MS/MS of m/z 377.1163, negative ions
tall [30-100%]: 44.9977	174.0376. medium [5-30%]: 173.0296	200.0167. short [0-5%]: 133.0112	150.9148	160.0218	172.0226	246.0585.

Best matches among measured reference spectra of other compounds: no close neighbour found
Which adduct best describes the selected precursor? [M+HCOO]-
Uncharged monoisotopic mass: 332.1195
Possible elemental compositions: C11H25ClN2O5S (+2.5 ppm), C14H22Cl2N4O (+3.1 ppm), C17H20N2O3S (-4.1 ppm); 37 CHNOPSFCl formulas within 5 ppm
Give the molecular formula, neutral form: C17H20N2O3S
Enter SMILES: c1(C(=O)OCC)sc(-c2ccccc2)cc1NC(=O)NCCC
Instrument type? Orbitrap ID-X
CE: NCE 60
